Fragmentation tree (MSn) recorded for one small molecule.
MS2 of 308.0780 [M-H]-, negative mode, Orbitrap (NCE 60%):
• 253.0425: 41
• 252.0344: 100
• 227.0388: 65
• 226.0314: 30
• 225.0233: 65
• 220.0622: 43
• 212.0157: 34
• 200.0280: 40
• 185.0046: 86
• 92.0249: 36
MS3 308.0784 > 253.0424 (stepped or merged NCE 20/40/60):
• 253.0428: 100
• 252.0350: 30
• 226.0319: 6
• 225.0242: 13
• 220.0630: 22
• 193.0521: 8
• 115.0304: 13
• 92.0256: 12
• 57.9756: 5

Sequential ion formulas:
C13H12F2N5S- -(CH5F2)-> C12H7N5S-
{"formula": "C13H13F2N5S", "smiles": "CCc1cc2c(Nc3cnn(C)c3C(F)F)ncnc2s1"}
